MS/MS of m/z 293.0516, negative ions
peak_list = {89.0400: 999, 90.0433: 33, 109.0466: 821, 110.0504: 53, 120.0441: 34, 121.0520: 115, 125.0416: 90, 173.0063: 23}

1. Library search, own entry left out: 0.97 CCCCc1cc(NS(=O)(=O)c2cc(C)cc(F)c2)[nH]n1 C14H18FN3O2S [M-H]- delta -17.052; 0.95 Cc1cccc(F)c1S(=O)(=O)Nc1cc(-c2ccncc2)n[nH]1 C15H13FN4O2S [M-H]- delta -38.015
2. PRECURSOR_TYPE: [M-H]-
3. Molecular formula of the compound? C12H11FN4O2S
4. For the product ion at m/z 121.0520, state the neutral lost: C7H5FO2S
5. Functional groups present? nitrile, sulfonamide, benzene ring, pyrazole, aryl fluoride
6. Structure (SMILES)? Cc1ccc(S(=O)(=O)Nc2[nH]nc(C)c2C#N)cc1F
7. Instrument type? Bruker timsTOF Pro 2
8. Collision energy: 60 eV
9. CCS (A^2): 163.1
